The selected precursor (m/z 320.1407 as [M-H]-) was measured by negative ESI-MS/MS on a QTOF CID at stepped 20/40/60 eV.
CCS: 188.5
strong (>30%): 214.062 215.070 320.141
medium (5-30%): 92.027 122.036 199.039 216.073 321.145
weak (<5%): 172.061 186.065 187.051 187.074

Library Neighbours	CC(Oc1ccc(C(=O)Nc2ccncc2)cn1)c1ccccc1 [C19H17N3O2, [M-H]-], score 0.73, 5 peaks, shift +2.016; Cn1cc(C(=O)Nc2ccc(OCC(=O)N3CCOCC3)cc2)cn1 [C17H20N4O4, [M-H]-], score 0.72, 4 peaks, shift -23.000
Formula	C19H19N3O2
Groups	amide; benzene ring; pyrazole
Smiles	Cc1cccc(COc2cccc(C(=O)Nc3cc(C)n[nH]3)c2)c1
